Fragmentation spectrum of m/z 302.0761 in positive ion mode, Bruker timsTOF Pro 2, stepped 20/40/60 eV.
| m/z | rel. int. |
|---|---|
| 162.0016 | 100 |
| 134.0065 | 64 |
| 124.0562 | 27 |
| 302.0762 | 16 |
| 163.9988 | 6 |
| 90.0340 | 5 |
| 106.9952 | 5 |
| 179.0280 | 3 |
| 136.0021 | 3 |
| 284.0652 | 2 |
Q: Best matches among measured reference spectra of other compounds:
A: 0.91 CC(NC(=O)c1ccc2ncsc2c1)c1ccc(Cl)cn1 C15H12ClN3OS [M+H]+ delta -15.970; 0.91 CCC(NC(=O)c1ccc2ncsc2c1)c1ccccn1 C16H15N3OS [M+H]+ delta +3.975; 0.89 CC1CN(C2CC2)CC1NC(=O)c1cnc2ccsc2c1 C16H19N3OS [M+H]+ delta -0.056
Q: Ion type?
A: [M+H]+
Q: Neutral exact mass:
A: 301.0685
Q: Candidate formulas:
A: C15H12FN3OS (+1.0 ppm), C12H10F3N3O3 (+4.6 ppm), C8H17Cl2N5O3 (-6.7 ppm), C16H13FNO2P (+6.7 ppm), C10H15N5O2S2 (+7.0 ppm); 49 CHNOPSFCl formulas within 10 ppm
Q: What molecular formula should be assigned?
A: C15H12FN3OS
Q: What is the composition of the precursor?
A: C15H13FN3OS+
Q: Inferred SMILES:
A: CC(NC(=O)c1ccc2ncsc2c1)c1ncccc1F
